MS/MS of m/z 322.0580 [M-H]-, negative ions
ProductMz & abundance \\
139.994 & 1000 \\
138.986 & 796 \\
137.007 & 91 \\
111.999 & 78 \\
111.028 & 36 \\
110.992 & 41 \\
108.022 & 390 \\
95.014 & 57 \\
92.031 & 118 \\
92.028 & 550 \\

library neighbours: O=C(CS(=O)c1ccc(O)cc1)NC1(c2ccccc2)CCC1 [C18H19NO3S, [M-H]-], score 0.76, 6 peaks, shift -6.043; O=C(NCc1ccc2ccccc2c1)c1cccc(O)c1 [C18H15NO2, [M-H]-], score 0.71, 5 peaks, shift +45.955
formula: C15H17NO3S2
smiles: CCc1ccc(CNC(=O)CS(=O)c2ccc(O)cc2)s1
instrument: Bruker timsTOF Pro 2
collision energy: 60 eV
ccs: 174.7
